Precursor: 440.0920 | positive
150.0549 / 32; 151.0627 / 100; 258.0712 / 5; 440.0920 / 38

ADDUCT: [M+H]+
CANDIDATE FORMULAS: C19H22NO7PS (-1.7 ppm), C21H17N3O6S (+2.1 ppm), C15H15F5N5O3P (+3.3 ppm), C17H21F3NO5PS (+3.9 ppm), C10H17ClF3N7O7 (+3.9 ppm); 141 CHNOPSFCl formulas within 5 ppm
FORMULA: C21H17N3O6S
PRECURSOR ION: C21H18N3O6S+
SMILES: c12ncccc1Oc1ccc(S(=O)(=O)Nc3ccc4c(c3)OCCO4)cc1C(=O)N2C
INSTRUMENT: Orbitrap ID-X
COLLISION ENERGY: NCE 20
